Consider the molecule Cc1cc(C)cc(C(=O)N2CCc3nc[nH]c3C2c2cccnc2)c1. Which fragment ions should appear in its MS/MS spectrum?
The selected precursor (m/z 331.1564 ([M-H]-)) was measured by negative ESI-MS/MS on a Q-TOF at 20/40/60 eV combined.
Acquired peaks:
(170.072) 1.000; (148.077) 0.823; (168.057) 0.727; (331.157) 0.564; (143.062) 0.148
(141.046) 0.055; (116.050) 0.049; (93.046) 0.036
